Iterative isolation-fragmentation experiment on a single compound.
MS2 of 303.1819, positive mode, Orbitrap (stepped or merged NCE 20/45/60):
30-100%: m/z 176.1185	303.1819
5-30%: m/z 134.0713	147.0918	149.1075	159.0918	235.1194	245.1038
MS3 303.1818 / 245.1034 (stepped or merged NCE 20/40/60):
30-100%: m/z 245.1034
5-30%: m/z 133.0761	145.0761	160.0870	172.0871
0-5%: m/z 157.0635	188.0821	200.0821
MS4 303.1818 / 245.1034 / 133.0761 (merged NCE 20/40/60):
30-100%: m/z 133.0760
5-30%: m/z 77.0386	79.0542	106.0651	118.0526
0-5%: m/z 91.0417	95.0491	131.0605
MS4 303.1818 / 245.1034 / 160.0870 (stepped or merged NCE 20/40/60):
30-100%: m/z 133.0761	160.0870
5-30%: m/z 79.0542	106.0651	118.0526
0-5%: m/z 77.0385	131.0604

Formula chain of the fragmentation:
C16H23N4O2+, minus C4H10 gives C12H13N4O2+, minus C4H4N2O2 gives C8H9N2+
C16H23N4O2+, minus C4H10 gives C12H13N4O2+, minus C3H3NO2 gives C9H10N3+
- Anyone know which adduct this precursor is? [M+H]+
- Which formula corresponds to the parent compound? C16H22N4O2
- Which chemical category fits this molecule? Amino acids, peptides, and analogues
- Biosynthetic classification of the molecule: Alkaloids > Histidine alkaloids
- Deduced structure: C=CC(C)(C)c1[nH]cnc1C=C1NC(=O)C(C(C)C)NC1=O
- Title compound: Aurantiamine
- Main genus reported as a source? Penicillium
